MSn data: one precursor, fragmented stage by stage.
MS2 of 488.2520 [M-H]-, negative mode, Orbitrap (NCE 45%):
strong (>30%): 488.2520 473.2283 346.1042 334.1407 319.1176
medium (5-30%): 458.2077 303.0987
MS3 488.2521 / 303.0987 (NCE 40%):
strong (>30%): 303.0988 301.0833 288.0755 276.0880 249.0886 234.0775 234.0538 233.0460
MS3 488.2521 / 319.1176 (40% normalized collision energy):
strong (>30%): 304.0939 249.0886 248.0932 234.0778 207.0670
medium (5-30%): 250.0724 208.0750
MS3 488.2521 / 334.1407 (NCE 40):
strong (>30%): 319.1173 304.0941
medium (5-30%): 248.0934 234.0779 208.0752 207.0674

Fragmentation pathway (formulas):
C25H30N9O2-, minus C9H19N3O gives C16H11N6O-
C25H30N9O2-, minus C8H14N2O gives C17H16N7O-
Q: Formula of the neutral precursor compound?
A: C25H31N9O2
Q: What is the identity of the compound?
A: golidocitinib
Q: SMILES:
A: COc1nn(C)cc1Nc1nccc(-c2c[nH]c3c(NC(=O)C(C)N4CCN(C)CC4)cccc23)n1
